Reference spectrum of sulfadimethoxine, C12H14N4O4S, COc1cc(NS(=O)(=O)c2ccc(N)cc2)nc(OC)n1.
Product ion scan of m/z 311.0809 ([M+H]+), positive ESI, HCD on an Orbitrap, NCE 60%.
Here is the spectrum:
65.0385/30 92.0494/100 [C6H6N+] 108.0444/85 110.0601/14 141.0534/10 [C5H7N3O2+] 154.0612/14 [C6H8N3O2+] 156.0768/46 [C6H10N3O2+] 173.0586/14
